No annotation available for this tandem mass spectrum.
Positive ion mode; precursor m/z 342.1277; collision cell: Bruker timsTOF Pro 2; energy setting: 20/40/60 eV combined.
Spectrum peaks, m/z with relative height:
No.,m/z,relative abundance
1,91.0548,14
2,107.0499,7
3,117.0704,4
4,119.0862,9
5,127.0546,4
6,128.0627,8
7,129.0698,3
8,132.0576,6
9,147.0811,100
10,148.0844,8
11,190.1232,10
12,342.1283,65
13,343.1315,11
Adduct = [M+H]+
Neutral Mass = 341.1198
Precursor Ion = C18H20N3O2S+
Diagnostic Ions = 107.0499 = hydroxybenzyl; 91.0548 = benzyl/tropylium
Formula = C18H19N3O2S
Groups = tertiary amine, benzene ring, thiophene, pyrimidine
Smiles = N(C)(CCc1ccc2c(c1)CCO2)Cc1nc2ccsc2c(=O)[nH]1
